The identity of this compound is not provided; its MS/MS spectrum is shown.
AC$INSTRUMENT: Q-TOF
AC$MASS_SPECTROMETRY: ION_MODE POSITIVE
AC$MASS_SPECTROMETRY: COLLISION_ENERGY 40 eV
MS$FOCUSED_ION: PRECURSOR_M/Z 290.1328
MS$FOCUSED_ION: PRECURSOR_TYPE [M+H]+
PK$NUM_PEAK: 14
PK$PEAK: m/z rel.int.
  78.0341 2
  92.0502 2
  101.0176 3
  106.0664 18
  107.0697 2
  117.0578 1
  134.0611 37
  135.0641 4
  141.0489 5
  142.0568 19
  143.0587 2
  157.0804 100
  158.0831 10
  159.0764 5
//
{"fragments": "157.0804 C7H13N2S+, 142.0568 C6H10N2S+, 141.0489 C6H9N2S+, 134.0611 C8H8NO+, 106.0664 C7H8N+, 101.0176 C3H5N2S+", "formula": "C15H19N3OS", "rdbe": "8", "groups": "amide, pyridine, thiazole", "smiles": "CC(C)(C)c1csc(NC(=O)CCc2cccnc2)n1"}
